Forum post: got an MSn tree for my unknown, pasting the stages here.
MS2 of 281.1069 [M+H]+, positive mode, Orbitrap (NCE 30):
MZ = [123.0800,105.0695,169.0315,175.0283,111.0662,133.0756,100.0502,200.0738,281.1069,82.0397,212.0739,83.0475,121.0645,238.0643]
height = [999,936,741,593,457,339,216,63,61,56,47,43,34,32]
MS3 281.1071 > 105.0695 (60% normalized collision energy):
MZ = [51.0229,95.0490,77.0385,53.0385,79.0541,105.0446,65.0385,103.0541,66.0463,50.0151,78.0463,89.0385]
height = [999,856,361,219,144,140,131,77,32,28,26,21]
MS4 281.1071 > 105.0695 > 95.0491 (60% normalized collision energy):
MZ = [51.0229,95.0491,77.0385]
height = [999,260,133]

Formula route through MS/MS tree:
C12H17N4O2S+ -(C4H8N4O2S)-> C8H9+
Formula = C12H16N4O2S
Smiles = Cc1ccc(S(=O)(=O)N(C)Cc2ncn[nH]2)c(C)c1
